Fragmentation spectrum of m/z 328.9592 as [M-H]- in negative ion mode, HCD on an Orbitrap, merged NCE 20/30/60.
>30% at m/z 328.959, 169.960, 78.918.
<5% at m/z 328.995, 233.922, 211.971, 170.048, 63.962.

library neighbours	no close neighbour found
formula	C11H11BrN2O3S
diagnostic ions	78.918 = bromide
smiles	Cc1noc(C)c1S(=O)(=O)Nc1ccc(Br)cc1
name	N-(4-Bromophenyl)-3,5-dimethyl-4-isoxazolesulfonamide
